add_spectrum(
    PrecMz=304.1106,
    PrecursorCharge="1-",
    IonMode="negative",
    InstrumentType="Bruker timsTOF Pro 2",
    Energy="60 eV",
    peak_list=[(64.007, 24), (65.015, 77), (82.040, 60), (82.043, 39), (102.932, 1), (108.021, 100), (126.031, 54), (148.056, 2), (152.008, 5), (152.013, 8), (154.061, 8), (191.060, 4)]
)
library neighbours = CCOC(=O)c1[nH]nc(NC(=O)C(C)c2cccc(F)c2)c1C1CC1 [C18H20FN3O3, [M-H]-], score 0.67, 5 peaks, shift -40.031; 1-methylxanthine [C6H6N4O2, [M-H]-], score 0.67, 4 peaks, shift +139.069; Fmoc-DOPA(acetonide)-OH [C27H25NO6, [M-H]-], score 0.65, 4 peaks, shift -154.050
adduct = [M-H]-
candidate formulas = C15H16FN3O3 (+1.0 ppm), C13H21FNO4P (-4.4 ppm), C7H21ClFN7OS (-7.2 ppm); 41 CHNOPSFCl formulas within 10 ppm
formula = C15H16FN3O3
groups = ester; amide; benzene ring; pyrazole; aryl fluoride
smiles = CCOC(=O)c1cc(NC(=O)C(C)c2cccc(F)c2)[nH]n1
